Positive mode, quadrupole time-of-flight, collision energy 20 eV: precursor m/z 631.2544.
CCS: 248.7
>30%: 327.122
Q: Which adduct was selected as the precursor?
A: [2M+Na]+
Q: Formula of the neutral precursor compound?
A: C18H16N4O
Q: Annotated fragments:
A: 327.122 C18H16N4NaO+
